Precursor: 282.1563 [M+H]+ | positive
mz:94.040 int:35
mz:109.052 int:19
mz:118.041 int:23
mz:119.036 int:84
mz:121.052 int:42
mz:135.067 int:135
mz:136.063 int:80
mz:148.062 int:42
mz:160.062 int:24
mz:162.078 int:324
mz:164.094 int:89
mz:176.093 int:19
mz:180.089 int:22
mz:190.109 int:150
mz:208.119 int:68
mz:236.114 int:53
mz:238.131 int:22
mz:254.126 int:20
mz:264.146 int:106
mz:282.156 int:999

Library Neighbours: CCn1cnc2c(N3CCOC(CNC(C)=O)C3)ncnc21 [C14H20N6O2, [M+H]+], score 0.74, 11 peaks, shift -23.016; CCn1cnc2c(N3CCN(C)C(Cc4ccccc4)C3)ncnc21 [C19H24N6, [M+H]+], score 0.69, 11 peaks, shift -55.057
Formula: C12H19N5O3
Diagnostic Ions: 136.063 = protonated adenine
Smiles: c12ncn(CC(O)CO)c1ncnc2N(CC)CCO
Instrument: Bruker timsTOF Pro 2
Collision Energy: stepped 20/40/60 eV
Ccs: 163.9
